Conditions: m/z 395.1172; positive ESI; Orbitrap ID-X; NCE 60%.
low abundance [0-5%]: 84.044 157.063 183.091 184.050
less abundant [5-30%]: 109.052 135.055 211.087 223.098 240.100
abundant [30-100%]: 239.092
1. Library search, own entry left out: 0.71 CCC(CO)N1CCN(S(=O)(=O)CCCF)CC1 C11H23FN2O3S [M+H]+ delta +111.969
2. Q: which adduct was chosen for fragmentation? [M+H]+
3. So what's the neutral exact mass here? 394.1100
4. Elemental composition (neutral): C20H18N4O3S
5. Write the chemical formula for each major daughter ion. 239.092 C13H11N4O+; 223.098 C13H11N4+
6. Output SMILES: Cc1ccc(S(=O)(=O)c2c(Nc3ccccc3)[nH]n3c(=O)cc(C)nc23)cc1
